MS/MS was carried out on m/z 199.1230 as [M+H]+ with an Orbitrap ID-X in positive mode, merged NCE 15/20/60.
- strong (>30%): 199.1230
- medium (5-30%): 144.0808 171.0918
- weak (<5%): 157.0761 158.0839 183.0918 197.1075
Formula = C13H14N2
Class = Quinolines and derivatives / Benzoquinolines
Smiles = C1CCCc2c1nc1ccccc1c2N
Name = Tacrine
